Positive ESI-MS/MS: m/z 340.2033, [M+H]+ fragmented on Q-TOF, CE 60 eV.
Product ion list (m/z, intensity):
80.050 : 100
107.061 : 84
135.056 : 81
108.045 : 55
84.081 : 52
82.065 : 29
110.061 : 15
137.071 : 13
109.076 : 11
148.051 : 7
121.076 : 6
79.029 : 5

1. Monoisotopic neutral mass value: 339.1947
2. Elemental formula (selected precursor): C20H26N3O2+
3. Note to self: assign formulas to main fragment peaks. 137.071 C7H9N2O+; 135.056 C7H7N2O+; 110.061 C6H8NO+; 108.045 C6H6NO+; 107.061 C6H7N2+; 84.081 C5H10N+; 82.065 C5H8N+; 80.050 C5H6N+
4. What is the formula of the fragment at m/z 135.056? C7H7N2O+
5. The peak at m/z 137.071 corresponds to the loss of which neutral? C13H17NO
6. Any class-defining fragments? 84.081 = tetrahydropyridinium (piperidine type)
7. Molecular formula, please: C20H25N3O2
8. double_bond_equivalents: 10
9. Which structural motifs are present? amide; benzene ring; piperidine; pyrimidine
10. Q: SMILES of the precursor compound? O(c1cc(C)ccc1C)C1CCN(C(=O)c2cncnc2CC)CC1
